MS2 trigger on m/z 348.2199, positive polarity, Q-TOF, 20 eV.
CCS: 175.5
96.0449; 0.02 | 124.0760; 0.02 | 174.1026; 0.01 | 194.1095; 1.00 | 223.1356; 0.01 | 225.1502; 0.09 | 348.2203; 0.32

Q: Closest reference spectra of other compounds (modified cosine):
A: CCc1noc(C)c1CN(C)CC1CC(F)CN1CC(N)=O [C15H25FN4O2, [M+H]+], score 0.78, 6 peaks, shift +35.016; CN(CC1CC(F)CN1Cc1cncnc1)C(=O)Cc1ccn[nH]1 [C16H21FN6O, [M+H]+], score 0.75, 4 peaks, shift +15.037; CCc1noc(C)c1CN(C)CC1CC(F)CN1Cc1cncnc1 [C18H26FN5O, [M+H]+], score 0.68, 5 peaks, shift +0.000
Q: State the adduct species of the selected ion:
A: [M+H]+
Q: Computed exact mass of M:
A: 347.2121
Q: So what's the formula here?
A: C18H26FN5O
Q: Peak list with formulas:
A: 225.1502 C11H18FN4+, 194.1095 C10H13FN3+
Q: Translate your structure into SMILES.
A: CCc1noc(C)c1CN(C)CC1CC(F)CN1Cc1ncccn1
